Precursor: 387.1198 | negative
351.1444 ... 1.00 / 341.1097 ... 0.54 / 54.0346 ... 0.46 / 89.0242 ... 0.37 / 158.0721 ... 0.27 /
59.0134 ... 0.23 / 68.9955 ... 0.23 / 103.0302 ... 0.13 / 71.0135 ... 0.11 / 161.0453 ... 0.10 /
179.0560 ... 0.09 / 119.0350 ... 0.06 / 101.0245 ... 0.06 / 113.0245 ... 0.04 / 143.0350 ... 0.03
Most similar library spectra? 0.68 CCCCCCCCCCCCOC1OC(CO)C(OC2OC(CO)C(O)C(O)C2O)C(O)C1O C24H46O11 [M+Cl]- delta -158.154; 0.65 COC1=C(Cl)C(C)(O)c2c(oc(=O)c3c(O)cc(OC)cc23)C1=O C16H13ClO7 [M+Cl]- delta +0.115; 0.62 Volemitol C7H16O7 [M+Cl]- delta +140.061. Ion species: [M+Cl]-. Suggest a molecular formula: C17H19F3N4O. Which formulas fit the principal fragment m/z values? 161.0453 C7H6F3N-, 158.0721 C9H8N3-, 68.9955 CF3-. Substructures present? amide; pyridine; pyrazole; trifluoromethyl. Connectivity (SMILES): FC(F)(F)C1(NC(=O)c2cc(-c3cccnc3)nn2C)CCCCC1. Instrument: Orbitrap ID-X, MSn scans merged into one pseudo-MS2. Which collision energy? NCE 15/20/40/60 merged.
